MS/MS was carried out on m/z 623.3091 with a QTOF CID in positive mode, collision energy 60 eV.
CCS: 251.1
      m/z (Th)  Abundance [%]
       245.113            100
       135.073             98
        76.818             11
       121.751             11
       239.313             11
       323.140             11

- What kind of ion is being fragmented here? [2M+Na]+
- Enter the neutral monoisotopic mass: 300.1586
- Which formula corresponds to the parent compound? C16H20N4O2
- Formula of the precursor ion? C32H40N8NaO4+
